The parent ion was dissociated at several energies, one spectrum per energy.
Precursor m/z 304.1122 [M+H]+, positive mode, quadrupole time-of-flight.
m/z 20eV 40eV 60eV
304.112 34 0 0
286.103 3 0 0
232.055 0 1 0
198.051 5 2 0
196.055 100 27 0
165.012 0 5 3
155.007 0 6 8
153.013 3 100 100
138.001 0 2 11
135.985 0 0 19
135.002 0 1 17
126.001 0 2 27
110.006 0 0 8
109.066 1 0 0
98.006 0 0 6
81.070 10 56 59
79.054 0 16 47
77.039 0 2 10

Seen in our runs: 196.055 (C8H10N3OS+) tops the low-energy scan, 153.013 (C6H5N2OS+) tops the high-energy scan.
fragments	196.055 C8H10N3OS+; 153.013 C6H5N2OS+; 135.985 C6H2NOS+; 135.002 C6H3N2S+; 81.070 C6H9+; 79.054 C6H7+; 77.039 C6H5+
formula	C15H17N3O2S
name	N-methyl-N-({4-oxo-3H,4H-thieno[3,2-d]pyrimidin-2-yl}methyl)cyclohex-3-ene-1-carboxamide
smiles	CN(Cc1nc2ccsc2c(=O)[nH]1)C(=O)C1CC=CCC1
